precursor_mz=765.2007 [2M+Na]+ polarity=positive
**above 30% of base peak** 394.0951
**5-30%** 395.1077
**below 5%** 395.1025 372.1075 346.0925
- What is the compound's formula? C17H17N5O3S
- Rings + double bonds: 12
- MS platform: Bruker timsTOF Pro 2
- CE: 20/40/60 eV combined
- Collision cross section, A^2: 263.5
